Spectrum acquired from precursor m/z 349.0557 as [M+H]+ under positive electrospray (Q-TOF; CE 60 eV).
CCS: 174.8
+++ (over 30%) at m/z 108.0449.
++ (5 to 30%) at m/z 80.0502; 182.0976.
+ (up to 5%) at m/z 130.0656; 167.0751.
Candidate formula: C16H17BrN2O2. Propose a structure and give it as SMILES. Cc1[nH]ccc1C(=O)N1CCOC(c2cccc(Br)c2)C1.
